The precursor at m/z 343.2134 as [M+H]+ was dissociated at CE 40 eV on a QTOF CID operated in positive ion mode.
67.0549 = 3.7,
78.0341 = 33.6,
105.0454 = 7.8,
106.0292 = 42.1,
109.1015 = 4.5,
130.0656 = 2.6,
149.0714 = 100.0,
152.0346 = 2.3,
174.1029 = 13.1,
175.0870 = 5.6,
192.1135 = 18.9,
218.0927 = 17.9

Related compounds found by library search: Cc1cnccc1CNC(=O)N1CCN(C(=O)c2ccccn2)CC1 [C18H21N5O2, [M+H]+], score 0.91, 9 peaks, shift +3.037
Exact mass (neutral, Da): 342.2056
Candidate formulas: C13H32Cl2N6 (-1.2 ppm), C19H26N4O2 (+1.6 ppm), C14H27ClN8 (+4.1 ppm), C13H31ClN4O4 (+8.0 ppm), C19H31FO2S (+9.5 ppm); 33 CHNOPSFCl formulas within 10 ppm
Top-ranked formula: C19H26N4O2
Which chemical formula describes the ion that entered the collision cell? C19H27N4O2+
In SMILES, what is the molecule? O=C(NCCC1=CCCCC1)N1CCN(C(=O)c2ccccn2)CC1
